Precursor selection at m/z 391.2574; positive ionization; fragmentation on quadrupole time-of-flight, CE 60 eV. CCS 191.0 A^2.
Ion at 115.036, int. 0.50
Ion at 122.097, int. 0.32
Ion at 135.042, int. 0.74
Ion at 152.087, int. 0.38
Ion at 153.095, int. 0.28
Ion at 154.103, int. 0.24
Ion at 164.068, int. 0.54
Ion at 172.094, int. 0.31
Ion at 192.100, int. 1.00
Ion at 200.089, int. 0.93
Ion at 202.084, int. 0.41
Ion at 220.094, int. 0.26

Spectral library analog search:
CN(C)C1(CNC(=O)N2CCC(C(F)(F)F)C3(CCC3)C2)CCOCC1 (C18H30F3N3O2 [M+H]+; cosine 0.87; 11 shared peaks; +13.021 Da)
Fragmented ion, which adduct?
[M+H]+
Neutral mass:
390.2494
Formula:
C20H33F3N2O2
Precursor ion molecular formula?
C20H34F3N2O2+
Fragment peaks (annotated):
200.089 C10H12F2NO+, 192.100 C9H13F3N+, 164.068 C7H9F3N+, 135.042 C6H6F3+, 115.036 C6H5F2+
Compound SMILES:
CC(C)(C)OC1CC(CCNC(=O)N2CCC(C(F)(F)F)C3(CCC3)C2)C1
